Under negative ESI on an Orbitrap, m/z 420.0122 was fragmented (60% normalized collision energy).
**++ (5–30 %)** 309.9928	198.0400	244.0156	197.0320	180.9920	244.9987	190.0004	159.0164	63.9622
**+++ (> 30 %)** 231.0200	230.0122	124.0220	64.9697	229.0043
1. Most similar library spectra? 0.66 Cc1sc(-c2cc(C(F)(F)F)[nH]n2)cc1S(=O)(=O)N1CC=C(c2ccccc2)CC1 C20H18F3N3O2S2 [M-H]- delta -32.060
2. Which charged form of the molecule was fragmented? [M-H]-
3. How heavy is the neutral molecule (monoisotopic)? 421.0200
4. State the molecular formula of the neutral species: C15H14F3N3O2S3
5. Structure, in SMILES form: Cc1sc(-c2cc(C(F)(F)F)[nH]n2)cc1S(=O)(=O)NCCc1cccs1
6. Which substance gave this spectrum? 2-METHYL-N-[2-(THIOPHEN-2-YL)ETHYL]-5-[5-(TRIFLUOROMETHYL)-1H-PYRAZOL-3-YL]THIOPHENE-3-SULFONAMIDE
